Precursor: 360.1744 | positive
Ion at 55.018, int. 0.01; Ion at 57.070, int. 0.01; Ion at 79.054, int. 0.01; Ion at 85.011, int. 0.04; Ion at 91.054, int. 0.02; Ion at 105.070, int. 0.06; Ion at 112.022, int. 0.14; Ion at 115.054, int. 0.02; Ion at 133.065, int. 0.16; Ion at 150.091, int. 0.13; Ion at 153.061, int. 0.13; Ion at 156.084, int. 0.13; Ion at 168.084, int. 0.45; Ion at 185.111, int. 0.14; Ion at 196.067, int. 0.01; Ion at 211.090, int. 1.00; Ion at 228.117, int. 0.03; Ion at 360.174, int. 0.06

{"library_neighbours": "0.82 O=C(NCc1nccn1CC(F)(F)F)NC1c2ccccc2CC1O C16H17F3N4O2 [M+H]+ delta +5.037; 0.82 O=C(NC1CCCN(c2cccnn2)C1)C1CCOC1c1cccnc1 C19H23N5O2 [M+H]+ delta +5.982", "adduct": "[M+H]+", "neutral_mass": "359.1667", "formula": "C19H25N3O2S", "fragments": "211.090 C10H15N2OS+, 185.111 C9H17N2S+, 168.084 C9H14NS+, 133.065 C9H9O+, 112.022 C5H6NS+", "groups": "alcohol; urea; benzene ring; thiazole", "smiles": "CC(C)(C)c1nc(CCNC(=O)NC2c3ccccc3CC2O)cs1", "instrument": "Orbitrap ID-X", "collision_energy": "stepped or merged NCE 20/30/60"}
